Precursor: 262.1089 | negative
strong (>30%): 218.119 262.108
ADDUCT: [M-H]-
CANDIDATE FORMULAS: C14H17NO4 (+1.6 ppm), C15H13N5 (-3.5 ppm), C9H18ClN5O2 (+4.8 ppm), C15H18FNS (+6.8 ppm); 14 CHNOPSFCl formulas within 10 ppm
FORMULA: C14H17NO4
FRAGMENTS: 218.119 C13H16NO2-
SMILES: CC1(C)OCCC1NC(=O)c1ccc(C(=O)O)cc1
NAME: 4-[(2,2-dimethyloxolan-3-yl)carbamoyl]benzoic acid
INSTRUMENT: Bruker timsTOF Pro 2
COLLISION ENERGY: 20 eV
CCS: 174.3
